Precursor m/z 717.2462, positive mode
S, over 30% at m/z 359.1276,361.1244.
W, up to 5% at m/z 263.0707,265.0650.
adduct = [2M+H]+
formula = C18H19ClN4O2
instrument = Bruker timsTOF Pro 2
collision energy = 20 eV
ccs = 262.9
